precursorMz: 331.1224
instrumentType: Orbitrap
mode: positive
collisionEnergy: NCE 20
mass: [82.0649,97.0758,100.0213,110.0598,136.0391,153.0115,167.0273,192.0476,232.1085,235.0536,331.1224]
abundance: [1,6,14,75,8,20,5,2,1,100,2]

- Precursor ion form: [M+H]+
- Neutral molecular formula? C16H18N4O2S
- Substructures: urea; furan; thiophene; pyrazole
- Putative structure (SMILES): Cc1cc(C)n(C(CNC(=O)Nc2cccs2)c2ccco2)n1
